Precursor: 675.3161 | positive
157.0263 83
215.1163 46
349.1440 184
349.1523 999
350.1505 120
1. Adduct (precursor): [2M+Na]+
2. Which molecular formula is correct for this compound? C19H22N2O3
3. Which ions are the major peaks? 349.1523 C19H22N2NaO3+, 215.1163 C11H16N2NaO+, 157.0263 C8H6NaO2+
4. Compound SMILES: COc1ccccc1N1CCN(Cc2ccccc2C(=O)O)CC1
5. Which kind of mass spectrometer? Bruker timsTOF Pro 2
6. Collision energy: 40 eV
7. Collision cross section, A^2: 262.7
